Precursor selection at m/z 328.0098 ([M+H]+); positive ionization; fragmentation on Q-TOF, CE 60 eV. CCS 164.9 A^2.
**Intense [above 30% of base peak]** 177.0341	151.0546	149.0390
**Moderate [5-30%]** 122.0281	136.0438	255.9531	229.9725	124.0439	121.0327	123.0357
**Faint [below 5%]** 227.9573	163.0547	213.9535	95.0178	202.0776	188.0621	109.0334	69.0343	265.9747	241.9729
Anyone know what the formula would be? C12H11BrFN3O2. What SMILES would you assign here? O=C(CC1COC1)Nc1nc2cc(Br)c(F)cc2[nH]1.
